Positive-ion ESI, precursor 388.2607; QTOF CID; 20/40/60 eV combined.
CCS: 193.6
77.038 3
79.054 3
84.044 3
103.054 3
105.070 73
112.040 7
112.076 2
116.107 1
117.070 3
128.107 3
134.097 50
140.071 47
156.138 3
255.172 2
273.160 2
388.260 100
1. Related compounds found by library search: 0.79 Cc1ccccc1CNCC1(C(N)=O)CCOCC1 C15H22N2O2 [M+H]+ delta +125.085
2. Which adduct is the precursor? [M+H]+
3. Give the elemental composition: C22H33N3O3
4. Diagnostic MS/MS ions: 77.038 = phenyl
5. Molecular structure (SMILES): CC1CN(CCCNC(=O)C2CC(=O)N(CCc3ccccc3)C2)CC(C)O1
6. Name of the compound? N-[3-(2,6-dimethylmorpholin-4-yl)propyl]-5-oxo-1-(2-phenylethyl)pyrrolidine-3-carboxamide
